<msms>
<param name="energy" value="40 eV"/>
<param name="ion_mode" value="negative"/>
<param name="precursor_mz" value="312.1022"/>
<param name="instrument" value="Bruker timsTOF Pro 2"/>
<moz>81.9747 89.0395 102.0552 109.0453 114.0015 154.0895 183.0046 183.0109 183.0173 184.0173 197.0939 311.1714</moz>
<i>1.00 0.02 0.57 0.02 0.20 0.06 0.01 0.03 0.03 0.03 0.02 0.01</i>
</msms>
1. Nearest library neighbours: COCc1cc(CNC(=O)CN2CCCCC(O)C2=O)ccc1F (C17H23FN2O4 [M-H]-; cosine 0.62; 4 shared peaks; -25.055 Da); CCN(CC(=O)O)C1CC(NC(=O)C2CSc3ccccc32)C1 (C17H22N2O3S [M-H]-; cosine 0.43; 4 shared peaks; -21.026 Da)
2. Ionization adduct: [M-H]-
3. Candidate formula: C13H19N3O4S
4. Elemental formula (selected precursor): C13H18N3O4S-
5. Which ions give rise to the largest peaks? 114.0015 C4H4NOS-, 102.0552 C4H8NO2-, 81.9747 C3NS-
6. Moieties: carboxylic acid, amide, methoxy, tertiary amine
7. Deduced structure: CCN(CC(=O)O)C1CC(NC(=O)c2cc(OC)ns2)C1
8. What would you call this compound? 2-{ethyl[3-(3-methoxy-1,2-thiazole-5-amido)cyclobutyl]amino}acetic acid
